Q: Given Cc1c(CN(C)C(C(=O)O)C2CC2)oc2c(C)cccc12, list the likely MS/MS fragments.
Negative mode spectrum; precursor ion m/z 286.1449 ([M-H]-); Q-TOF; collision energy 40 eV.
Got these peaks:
- mz:131.0504 ab:3
- mz:133.0657 ab:6
- mz:144.0578 ab:18
- mz:157.0651 ab:4
- mz:158.0729 ab:3
- mz:159.0819 ab:100
- mz:173.0973 ab:30
- mz:183.0812 ab:2
Ion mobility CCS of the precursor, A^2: 176.3
